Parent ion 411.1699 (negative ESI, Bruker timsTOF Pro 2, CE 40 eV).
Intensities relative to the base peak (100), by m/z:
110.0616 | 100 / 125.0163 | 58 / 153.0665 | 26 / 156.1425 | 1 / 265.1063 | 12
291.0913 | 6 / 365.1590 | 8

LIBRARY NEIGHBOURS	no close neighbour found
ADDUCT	[M+HCOO]-
NEUTRAL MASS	366.1710
CANDIDATE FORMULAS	C19H27ClN2O3 (+1.8 ppm), C15H20F2N8O (-3.0 ppm), C14H24F6N2O2 (-6.8 ppm), C17H26ClF3N2O (+8.5 ppm); 66 CHNOPSFCl formulas within 10 ppm
FORMULA	C19H27ClN2O3
SMILES	CC(C)(C)OC(=O)N1CCCC(C(=O)NCCc2ccc(Cl)cc2)C1
